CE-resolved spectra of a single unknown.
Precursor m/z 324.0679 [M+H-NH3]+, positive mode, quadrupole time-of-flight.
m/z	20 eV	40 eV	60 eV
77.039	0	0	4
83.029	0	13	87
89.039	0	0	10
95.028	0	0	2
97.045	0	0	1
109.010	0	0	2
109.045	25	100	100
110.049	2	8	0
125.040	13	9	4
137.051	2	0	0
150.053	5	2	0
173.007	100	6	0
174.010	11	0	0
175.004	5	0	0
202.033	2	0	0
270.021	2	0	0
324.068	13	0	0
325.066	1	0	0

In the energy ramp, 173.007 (C7H6FO2S+) starts as the base peak and 109.045 (C7H6F+) ends as it.
1. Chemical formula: C13H16F4N2O2S
2. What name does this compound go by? 1-(2-fluoro-3-methylbenzenesulfonyl)-6-(trifluoromethyl)piperidin-3-amine
3. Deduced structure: Cc1cccc(S(=O)(=O)N2CC(N)CCC2C(F)(F)F)c1F
